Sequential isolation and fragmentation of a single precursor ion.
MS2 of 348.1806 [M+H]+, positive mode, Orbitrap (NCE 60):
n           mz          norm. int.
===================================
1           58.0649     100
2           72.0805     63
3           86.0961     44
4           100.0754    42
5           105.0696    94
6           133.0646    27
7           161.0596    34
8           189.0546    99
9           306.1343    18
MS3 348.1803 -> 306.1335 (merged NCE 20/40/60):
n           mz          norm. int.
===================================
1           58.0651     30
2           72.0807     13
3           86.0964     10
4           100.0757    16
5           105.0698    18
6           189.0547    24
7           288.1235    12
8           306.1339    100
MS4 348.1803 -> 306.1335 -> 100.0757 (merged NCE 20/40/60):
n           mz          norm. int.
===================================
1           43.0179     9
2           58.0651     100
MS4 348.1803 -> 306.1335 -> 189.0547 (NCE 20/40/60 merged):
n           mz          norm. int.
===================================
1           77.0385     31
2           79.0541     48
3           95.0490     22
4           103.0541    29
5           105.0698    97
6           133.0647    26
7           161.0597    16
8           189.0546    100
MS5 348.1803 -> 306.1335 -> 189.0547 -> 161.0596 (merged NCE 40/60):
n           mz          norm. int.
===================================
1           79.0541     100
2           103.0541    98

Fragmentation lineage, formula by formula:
C19H26NO5+ -(C3H6)-> C16H20NO5+ -(C11H10O4)-> C5H10NO+
C19H26NO5+ -(C3H6)-> C16H20NO5+ -(C5H11NO2)-> C11H9O3+ -(CO)-> C10H9O2+
formula	C19H25NO5
smiles	c1(OCC(=O)N(CC)CC)ccc2oc(C)c(C(=O)OC(C)C)c2c1
